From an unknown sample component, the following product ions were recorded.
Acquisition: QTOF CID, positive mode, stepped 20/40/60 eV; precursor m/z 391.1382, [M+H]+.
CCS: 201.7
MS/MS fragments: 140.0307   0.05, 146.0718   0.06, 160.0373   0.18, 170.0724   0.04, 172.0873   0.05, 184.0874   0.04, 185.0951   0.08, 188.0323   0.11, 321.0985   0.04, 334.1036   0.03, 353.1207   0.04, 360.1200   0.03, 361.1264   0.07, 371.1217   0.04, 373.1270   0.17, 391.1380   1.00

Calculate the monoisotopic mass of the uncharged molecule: 390.1304. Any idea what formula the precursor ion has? C19H18F3N4O2+. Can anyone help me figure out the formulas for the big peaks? 373.1270 C19H16F3N4O+; 188.0323 C8H5F3NO+; 160.0373 C7H5F3N+. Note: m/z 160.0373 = C7H5F3N+. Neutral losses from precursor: H2O (water) to 373.1270. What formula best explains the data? C19H17F3N4O2. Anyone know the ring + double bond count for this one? 12. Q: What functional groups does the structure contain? amide, benzene ring, pyridine, imidazole, trifluoromethyl. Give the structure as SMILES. Cc1ncc(C(F)(F)F)cc1C(=O)Nc1ccc2[nH]c(C3CCCO3)nc2c1.
